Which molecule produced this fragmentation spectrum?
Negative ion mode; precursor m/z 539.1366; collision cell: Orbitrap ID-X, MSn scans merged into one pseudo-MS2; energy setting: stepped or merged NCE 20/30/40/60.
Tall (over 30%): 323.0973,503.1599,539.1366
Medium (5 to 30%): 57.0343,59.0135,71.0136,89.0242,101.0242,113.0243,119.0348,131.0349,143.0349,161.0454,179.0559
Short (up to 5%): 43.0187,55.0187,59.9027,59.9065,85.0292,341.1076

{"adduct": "[M+Cl]-", "neutral_mass": "504.1690", "neutral_losses": "ClH (hydrogen chloride) to 503.1599", "formula": "C18H32O16", "groups": "alcohol, glycoside", "smiles": "OCC1OC(OC2C(O)C(CO)OC2(CO)OC2OC(CO)C(O)C(O)C2O)C(O)C(O)C1O", "name": "Melezitose"}
